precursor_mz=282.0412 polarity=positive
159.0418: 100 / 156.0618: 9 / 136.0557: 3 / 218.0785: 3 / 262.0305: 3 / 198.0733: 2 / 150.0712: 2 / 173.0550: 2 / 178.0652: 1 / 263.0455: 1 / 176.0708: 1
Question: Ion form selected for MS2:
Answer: [M+H]+
Question: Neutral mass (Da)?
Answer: 281.0333
Question: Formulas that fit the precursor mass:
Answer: C10H10F3NO3S (+2.0 ppm), C5H14ClF2N5S2 (-2.8 ppm), C7H14F3NO3S2 (-10.0 ppm); 42 CHNOPSFCl formulas within 10 ppm
Question: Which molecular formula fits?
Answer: C10H10F3NO3S
Question: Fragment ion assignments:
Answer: 159.0418 C8H6F3+
Question: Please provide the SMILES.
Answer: NC(=O)CS(=O)(=O)Cc1cccc(C(F)(F)F)c1
Question: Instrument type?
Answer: Bruker timsTOF Pro 2
Question: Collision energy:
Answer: 20 eV
